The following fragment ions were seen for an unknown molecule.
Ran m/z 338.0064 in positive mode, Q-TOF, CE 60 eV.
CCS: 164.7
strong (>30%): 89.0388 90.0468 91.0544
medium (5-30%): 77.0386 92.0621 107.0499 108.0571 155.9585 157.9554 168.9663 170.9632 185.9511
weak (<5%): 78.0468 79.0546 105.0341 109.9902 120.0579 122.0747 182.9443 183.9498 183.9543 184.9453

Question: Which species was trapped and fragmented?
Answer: [M+H]+
Question: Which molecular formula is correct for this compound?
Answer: C11H16BrNO4S
Question: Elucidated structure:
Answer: COc1cc(C)c(Br)cc1S(=O)(=O)NCCCO
